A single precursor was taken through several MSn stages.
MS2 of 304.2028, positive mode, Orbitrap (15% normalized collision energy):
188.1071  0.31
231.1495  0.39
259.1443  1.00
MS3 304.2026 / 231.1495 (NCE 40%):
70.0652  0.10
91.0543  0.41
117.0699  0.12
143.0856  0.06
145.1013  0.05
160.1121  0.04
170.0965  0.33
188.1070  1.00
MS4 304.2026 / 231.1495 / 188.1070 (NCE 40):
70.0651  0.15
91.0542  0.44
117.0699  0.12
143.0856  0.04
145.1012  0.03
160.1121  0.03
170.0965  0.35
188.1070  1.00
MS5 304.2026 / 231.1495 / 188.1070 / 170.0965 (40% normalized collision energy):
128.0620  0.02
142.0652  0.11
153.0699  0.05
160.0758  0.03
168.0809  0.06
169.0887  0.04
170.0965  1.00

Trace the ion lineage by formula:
C17H26N3O2+, minus C3H7NO gives C14H19N2O+, minus C2H5N gives C12H14NO+, minus H2O gives C12H12N+
Q: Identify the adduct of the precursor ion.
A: [M+H]+
Q: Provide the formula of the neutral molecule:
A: C17H25N3O2
Q: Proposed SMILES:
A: C(=O)(NC(C)C(=O)N(C)C)N1CCCC1Cc1ccccc1
